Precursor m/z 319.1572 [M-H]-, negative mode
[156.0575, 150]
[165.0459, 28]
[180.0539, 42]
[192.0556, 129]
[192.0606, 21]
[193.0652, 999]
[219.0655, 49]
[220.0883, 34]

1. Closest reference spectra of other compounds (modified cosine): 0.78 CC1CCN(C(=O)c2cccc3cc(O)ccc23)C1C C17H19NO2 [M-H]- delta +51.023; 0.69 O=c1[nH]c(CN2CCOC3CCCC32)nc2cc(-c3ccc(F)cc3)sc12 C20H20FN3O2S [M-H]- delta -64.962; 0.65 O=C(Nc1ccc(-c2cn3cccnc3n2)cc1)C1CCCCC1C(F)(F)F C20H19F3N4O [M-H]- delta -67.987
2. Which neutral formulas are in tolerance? C19H20N4O (+2.4 ppm), C9H21FN10S (-3.3 ppm), C19H28S2 (+3.9 ppm), C16H26F2O2S (+7.2 ppm), C8H22F2N6O5 (+7.8 ppm); 30 CHNOPSFCl formulas within 10 ppm
3. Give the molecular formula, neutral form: C19H20N4O
4. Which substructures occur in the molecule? alcohol; nitrile; benzene ring; pyridine; imidazole
5. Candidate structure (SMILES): Cc1cc(NC2CCC(O)CC2)n2c(nc3ccccc32)c1C#N
6. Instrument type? Bruker timsTOF Pro 2
7. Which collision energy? 60 eV
8. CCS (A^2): 183.5
